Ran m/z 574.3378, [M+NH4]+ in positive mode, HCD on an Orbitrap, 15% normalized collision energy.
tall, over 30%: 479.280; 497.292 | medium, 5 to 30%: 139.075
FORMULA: C32H44O8
FRAGMENTS: 497.292 C30H41O6+, 479.280 C30H39O5+, 139.075 C8H11O2+
CLASS: Steroids and steroid derivatives / Cucurbitacins
NP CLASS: Terpenoids; Triterpenoids
NAME: Cucurbitacin E
SMILES: CC(=O)OC(C)(C)C=CC(=O)C(C)(O)C1C(O)CC2(C)C3CC=C4C(C=C(O)C(=O)C4(C)C)C3(C)C(=O)CC12C
